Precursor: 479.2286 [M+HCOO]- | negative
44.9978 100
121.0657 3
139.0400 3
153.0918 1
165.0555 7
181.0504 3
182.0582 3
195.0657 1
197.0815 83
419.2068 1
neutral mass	434.2305
formula	C24H34O7
fragments	197.0815 C10H13O4-; 182.0582 C9H10O4-; 181.0504 C9H9O4-; 165.0555 C9H9O3-; 139.0400 C7H7O3-
smiles	COc1c(C)c(C(C)(O)C(O)C(C)=CC(C)=CC2(C)OC(C)C3(C)OC23)oc(=O)c1C
name	Verrucosidinol
instrument	Orbitrap ID-X
collision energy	20% (normalized)
